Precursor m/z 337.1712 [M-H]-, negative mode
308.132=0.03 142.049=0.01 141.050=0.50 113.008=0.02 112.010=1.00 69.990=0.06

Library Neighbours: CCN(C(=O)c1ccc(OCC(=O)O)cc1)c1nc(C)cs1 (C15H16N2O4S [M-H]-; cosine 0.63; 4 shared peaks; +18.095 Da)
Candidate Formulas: C17H32Cl2O2 (+1.6 ppm), C16H26N4O2S (+2.5 ppm), C19H28FO2P (-7.7 ppm), C11H24F2N8S (-8.3 ppm), C13H28Cl2N6 (+9.5 ppm); 36 CHNOPSFCl formulas within 10 ppm
Formula: C16H26N4O2S
Groups: amide, thiazole
Smiles: CCNc1nc(C)c(C(=O)NCCNC(=O)CC2CCCC2)s1
Name: 2-cyclopentyl-N-(2-{[2-(ethylamino)-4-methyl-1,3-thiazol-5-yl]formamido}ethyl)acetamide
Instrument: Bruker timsTOF Pro 2
Collision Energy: 40 eV
Ccs: 185.4
